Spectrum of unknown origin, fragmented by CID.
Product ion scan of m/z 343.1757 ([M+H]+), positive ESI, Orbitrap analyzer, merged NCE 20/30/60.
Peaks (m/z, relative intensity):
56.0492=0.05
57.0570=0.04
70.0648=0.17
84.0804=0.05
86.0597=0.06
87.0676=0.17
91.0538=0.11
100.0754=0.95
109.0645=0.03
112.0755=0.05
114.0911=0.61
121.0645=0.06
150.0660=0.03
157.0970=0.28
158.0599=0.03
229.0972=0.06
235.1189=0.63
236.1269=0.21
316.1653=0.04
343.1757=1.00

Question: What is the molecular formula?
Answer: C18H22N4O3
Question: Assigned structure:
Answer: Cc1ccccc1OCc1nc(C#N)c(NCCN2CCOCC2)o1
